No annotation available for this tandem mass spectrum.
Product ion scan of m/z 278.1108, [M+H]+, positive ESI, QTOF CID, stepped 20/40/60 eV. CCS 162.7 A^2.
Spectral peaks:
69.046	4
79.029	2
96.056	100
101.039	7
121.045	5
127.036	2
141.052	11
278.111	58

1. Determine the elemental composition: C14H13F2N3O
2. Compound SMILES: Fc1ccc(C(C)CC(=O)Nc2cnccn2)c(F)c1
